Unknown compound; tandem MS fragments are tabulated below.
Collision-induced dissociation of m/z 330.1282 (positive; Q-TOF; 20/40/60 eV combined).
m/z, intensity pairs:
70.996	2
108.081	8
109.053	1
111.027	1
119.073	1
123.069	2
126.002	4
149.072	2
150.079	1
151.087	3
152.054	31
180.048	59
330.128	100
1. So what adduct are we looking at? [M+H]+
2. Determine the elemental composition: C17H19N3O2S
3. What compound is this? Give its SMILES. Cc1cnc2c(c1)N(C(=O)c1sc(CC3CC3)nc1C)CCO2
